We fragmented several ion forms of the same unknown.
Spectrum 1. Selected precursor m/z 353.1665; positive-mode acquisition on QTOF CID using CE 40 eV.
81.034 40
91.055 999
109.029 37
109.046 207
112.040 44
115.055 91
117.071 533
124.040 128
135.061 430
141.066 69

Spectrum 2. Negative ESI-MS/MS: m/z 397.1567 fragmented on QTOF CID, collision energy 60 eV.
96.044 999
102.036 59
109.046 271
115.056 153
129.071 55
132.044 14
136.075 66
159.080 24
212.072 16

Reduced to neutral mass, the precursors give 352.1592 from 353.1665 as [M+H]+, 352.1585 from 397.1567 as [M+HCOO]-.
{"formula": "C21H21FN2O2", "fragments": "from the [M+HCOO]- precursor, 109.046 C7H6F-, 96.044 C5H6NO-", "name": "5-(aminomethyl)-N-[3-(3-fluorophenyl)-1-phenylpropyl]furan-3-carboxamide", "smiles": "NCc1cc(C(=O)NC(CCc2cccc(F)c2)c2ccccc2)co1"}
